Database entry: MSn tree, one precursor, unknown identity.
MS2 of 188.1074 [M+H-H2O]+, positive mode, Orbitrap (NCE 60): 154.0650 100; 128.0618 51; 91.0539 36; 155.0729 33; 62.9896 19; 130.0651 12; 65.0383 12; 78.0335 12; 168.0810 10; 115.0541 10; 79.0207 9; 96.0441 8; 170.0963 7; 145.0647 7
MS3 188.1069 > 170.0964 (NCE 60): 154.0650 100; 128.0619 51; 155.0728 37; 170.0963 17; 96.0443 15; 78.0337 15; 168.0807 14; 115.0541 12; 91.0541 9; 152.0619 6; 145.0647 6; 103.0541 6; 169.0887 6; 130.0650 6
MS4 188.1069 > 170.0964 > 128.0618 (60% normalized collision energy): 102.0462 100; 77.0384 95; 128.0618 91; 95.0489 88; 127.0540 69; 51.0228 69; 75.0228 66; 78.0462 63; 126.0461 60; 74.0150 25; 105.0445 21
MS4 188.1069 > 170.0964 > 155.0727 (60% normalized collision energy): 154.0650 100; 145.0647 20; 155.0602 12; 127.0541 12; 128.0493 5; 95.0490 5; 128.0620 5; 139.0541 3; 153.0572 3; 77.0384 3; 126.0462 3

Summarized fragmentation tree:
C12H14NO+ -(H2O)-> C12H12N+ -(C2H4N)-> C10H8+
C12H14NO+ -(H2O)-> C12H12N+ -(CH3)-> C11H9N+
formula: C12H15NO2
smiles: Cc1ccc(N2CCCC2)c(C(=O)O)c1
